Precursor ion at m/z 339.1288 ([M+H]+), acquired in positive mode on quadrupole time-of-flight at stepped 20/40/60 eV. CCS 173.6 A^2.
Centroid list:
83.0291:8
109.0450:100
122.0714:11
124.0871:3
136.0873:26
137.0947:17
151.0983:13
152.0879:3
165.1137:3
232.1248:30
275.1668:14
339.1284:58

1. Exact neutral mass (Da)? 338.1213
2. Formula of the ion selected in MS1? C15H20FN4O2S+
3. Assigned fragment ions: 151.0983 C7H11N4+, 136.0873 C7H10N3+, 109.0450 C7H6F+
4. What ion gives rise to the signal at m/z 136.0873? C7H10N3+
5. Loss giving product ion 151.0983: C8H9FO2S
6. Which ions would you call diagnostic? 109.0450 = fluorobenzyl
7. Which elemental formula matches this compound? C15H19FN4O2S
8. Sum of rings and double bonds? 8
9. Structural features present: sulfonamide, benzene ring, aryl fluoride
10. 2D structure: c1(CS(=O)(=O)N(C)Cc2nnc(C3CC3)n2C)ccccc1F
11. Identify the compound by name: N-[(5-cyclopropyl-4-methyl-4H-1,2,4-triazol-3-yl)methyl]-1-(2-fluorophenyl)-N-methylmethanesulfonamide
